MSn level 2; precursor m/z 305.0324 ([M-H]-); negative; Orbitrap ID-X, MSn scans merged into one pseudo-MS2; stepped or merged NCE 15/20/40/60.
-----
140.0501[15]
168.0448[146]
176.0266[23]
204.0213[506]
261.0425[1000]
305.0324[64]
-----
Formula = C14H11ClN2O4
Smiles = O=C(O)CNC(=O)c1ncc(-c2cccc(Cl)c2)cc1O
Name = Vadadustat
